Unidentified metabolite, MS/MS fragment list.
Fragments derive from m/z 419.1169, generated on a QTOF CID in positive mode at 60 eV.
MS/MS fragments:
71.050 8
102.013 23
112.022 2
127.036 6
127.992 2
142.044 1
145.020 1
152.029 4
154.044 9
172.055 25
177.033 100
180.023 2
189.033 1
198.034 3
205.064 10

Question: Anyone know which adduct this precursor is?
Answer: [M+H]+
Question: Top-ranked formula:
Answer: C17H18F4N4O2S
Question: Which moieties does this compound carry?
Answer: urea, benzene ring, trifluoromethyl, aryl fluoride
Question: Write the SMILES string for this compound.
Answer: CC(C)(NC(=O)Nc1nnc(C2CCCO2)s1)c1ccc(F)c(C(F)(F)F)c1
